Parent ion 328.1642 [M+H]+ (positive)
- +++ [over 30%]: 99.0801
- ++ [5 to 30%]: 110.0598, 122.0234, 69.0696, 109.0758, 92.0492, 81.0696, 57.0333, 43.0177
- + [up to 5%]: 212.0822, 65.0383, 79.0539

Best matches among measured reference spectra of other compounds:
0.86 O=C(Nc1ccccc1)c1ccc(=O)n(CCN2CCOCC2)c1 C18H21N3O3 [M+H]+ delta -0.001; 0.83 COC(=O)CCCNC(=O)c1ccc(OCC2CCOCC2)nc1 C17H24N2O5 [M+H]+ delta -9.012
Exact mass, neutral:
327.1583
Candidate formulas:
C13H30ClN3S2 (-0.1 ppm), C11H26N3O6P (+3.1 ppm), C18H21N3O3 (-4.2 ppm); 19 CHNOPSFCl formulas within 5 ppm
What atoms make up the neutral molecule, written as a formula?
C18H21N3O3
Loss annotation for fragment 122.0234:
C12H18N2O
SMILES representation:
Cc1cccc(NC(=O)c2ccc(OCC3CCOCC3)nc2)n1
MS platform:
Orbitrap ID-X
CE:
NCE 60
